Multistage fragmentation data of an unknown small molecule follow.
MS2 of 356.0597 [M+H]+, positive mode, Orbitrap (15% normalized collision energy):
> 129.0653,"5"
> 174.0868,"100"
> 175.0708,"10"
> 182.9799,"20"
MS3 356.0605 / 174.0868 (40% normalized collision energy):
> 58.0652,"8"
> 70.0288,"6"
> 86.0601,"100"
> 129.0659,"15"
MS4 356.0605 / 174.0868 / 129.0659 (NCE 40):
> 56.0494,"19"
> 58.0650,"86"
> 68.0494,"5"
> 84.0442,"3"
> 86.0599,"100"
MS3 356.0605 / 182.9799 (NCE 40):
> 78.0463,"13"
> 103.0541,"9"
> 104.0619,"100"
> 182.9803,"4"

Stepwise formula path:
C14H19BrN3O3+, minus C8H7Br gives C6H12N3O3+, minus CH3NO gives C5H9N2O2+
C14H19BrN3O3+, minus C6H11N3O3 gives C8H8Br+
1. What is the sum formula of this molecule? C14H18BrN3O3
2. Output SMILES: CC(NC(=O)N1CCOC(C(N)=O)C1)c1ccc(Br)cc1
3. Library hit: N4-[(1R)-1-(4-bromophenyl)ethyl]morpholine-2,4-dicarboxamide
